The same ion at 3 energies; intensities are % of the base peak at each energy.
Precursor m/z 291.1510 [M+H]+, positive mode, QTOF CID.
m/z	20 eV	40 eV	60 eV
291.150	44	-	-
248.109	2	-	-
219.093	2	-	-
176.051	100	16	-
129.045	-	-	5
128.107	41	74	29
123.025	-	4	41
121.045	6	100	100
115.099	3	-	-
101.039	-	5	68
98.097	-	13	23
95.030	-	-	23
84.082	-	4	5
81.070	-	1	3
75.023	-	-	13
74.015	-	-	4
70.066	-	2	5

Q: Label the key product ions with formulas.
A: 176.051 C10H7FNO+; 128.107 C7H14NO+; 98.097 C6H12N+; 95.030 C6H4F+; 75.023 C6H3+
Q: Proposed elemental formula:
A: C16H19FN2O2
Q: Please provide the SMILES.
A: CC1(C)CN(Cc2ncc(-c3ccc(F)cc3)o2)CCO1
Q: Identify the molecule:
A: 4-{[5-(4-fluorophenyl)-1,3-oxazol-2-yl]methyl}-2,2-dimethylmorpholine
